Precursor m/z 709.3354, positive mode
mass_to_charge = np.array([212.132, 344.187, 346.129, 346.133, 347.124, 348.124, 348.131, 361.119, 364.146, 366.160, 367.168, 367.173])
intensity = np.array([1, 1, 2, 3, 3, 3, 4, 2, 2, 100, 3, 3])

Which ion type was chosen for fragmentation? [2M+Na]+. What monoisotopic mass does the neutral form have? 343.1718. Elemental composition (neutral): C19H25N3OS. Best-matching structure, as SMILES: O=C(NCc1csc2ccccc12)N1CCCC(N2CCCC2)C1. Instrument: Bruker timsTOF Pro 2. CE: 20 eV. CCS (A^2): 253.7.
